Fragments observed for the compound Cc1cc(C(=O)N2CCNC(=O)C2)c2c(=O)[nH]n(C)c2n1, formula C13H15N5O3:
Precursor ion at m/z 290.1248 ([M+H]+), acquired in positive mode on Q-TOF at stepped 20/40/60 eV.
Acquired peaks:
290.126: 100.0 / 262.131: 23.5 / 244.120: 5.3 / 233.104: 62.0 / 190.063: 38.5 / 189.078: 26.4 / 174.055: 4.0 / 162.067: 31.5 /
134.072: 23.3 / 107.061: 18.2 / 106.054: 14.5 / 105.046: 16.1
